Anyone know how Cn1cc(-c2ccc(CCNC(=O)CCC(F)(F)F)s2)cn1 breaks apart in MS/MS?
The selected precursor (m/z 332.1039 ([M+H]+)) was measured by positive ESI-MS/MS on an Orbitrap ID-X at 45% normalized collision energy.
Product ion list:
+++ [> 30 %]:
150.0369,164.0526,191.0635
++ [5–30 %]:
117.0571,131.0727,163.0322,178.0558,332.1034
